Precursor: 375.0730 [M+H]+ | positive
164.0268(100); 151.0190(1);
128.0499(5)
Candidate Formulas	C13H21Cl2F5S (-1.1 ppm), C7H19ClF3N6O2PS (-3.0 ppm), C16H14ClF3N2O3 (+3.3 ppm), C12H23O7PS2 (+9.2 ppm); 182 CHNOPSFCl formulas within 10 ppm
Formula	C16H14ClF3N2O3
Smiles	O=C(Cn1ccc2ccc(Cl)cc21)N1CCC(C(=O)O)(C(F)(F)F)C1
Instrument	Bruker timsTOF Pro 2
Collision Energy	40 eV
Ccs	179.7
